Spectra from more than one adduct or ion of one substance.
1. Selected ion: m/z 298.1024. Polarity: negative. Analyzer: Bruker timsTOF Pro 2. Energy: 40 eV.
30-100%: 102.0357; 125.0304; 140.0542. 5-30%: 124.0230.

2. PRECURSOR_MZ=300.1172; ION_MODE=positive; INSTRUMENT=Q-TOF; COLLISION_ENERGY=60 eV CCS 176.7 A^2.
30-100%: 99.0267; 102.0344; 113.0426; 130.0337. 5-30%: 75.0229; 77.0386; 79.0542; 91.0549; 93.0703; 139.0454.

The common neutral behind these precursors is 299.1097 from 298.1024 as [M-H]-, 299.1099 from 300.1172 as [M+H]+.
Q: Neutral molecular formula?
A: C16H17N3OS
Q: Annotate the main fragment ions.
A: from the [M-H]- precursor, 140.0542 C7H10NS-; 125.0304 C6H7NS-; 124.0230 C6H6NS-; 102.0357 C7H4N-
Q: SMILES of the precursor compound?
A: CC(C)(C)c1csc(CNC(=O)c2ccc(C#N)cc2)n1
